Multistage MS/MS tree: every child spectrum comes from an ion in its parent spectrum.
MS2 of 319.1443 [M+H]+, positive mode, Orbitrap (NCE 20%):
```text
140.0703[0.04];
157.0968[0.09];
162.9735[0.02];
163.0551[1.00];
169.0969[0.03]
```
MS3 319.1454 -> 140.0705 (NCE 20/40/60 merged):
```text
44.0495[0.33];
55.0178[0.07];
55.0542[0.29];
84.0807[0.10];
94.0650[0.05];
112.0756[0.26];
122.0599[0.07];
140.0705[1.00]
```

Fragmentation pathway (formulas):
C17H20FN2O3+ -(C10H10FNO)-> C7H10NO2+
{"formula": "C17H19FN2O3", "smiles": "Cc1c(CNC(=O)C2CCN(C)C(=O)C2)oc2ccc(F)cc12"}
